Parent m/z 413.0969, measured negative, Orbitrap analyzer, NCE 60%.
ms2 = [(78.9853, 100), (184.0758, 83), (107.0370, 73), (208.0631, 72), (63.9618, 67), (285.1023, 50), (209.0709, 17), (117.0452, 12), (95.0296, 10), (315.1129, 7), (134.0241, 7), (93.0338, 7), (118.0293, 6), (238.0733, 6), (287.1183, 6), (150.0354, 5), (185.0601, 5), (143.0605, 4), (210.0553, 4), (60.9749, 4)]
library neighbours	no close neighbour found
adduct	[M-H]-
neutral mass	414.1050
candidate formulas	C14H23ClN2O10 (+0.1 ppm), C17H18N8OS2 (-0.8 ppm), C21H19FN2O4S (-1.9 ppm), C11H20ClF5N6OS (+3.3 ppm), C21H16F2N2O5 (+3.5 ppm); 116 CHNOPSFCl formulas within 5 ppm
formula	C21H19FN2O4S
fragments	184.0758 C12H10NO-; 107.0370 C6H5NO-; 78.9853 CH3O2S-
groups	amide, aniline nitrogen, sulfonamide, benzene ring, aryl fluoride
smiles	CS(=O)(=O)N(CC(=O)Nc1ccc(Oc2ccccc2)cc1)c1ccccc1F
name	2-[2-fluoro(methylsulfonyl)anilino]-N-(4-phenoxyphenyl)acetamide
